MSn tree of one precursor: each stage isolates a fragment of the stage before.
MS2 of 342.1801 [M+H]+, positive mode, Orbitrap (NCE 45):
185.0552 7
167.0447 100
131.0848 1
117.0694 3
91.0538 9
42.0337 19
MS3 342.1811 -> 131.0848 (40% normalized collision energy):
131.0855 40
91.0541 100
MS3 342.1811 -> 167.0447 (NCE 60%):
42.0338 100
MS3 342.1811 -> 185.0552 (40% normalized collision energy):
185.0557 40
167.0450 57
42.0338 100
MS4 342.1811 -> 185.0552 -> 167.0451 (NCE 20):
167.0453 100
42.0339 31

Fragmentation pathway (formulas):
C19H24N3O3+ -(C9H13N3O3)-> C10H11+
C19H24N3O3+ -(C12H17N)-> C7H7N2O3+
Formula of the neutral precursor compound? C19H23N3O3. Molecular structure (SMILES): COc1ncnc(OC)c1C(=O)N1CCC(Cc2ccccc2)CC1.
